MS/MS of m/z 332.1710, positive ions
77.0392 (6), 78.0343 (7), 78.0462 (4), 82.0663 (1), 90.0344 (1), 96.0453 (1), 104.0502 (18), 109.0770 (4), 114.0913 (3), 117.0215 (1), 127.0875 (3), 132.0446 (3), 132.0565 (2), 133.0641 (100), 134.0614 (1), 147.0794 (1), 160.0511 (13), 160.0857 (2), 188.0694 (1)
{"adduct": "[M+H]+", "neutral_mass": "331.1644", "candidate_formulas": "C12H26FNO8 (-1.6 ppm), C16H21N5O3 (-2.2 ppm), C10H27FN5O2PS (+9.1 ppm); 37 CHNOPSFCl formulas within 10 ppm", "formula": "C16H21N5O3", "fragments": "160.0511 C8H6N3O+; 78.0343 C5H4N+; 77.0392 C6H5+", "diagnostic_ions": "77.0392 = phenyl", "smiles": "CNC(=O)C1(COC)CCCN1C(=O)c1ccc2nnn(C)c2c1", "instrument": "Bruker timsTOF Pro 2", "collision_energy": "60 eV", "ccs": "183.7"}
